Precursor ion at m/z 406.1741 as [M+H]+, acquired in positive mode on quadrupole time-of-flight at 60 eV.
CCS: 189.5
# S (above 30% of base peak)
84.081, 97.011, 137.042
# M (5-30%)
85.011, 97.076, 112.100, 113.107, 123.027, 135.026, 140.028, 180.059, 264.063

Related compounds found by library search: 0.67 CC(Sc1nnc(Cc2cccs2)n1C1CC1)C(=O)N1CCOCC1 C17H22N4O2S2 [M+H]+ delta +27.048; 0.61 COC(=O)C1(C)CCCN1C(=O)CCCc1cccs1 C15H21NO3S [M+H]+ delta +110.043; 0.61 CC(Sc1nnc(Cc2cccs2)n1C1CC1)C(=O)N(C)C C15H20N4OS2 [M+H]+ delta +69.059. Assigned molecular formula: C19H27N5OS2. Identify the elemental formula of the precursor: C19H28N5OS2+. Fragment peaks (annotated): 113.107 C6H13N2+, 97.011 C5H5S+, 84.081 C5H10N+. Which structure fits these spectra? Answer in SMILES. CCN1CCN(C(=O)C(C)Sc2nnc(Cc3cccs3)n2C2CC2)CC1.
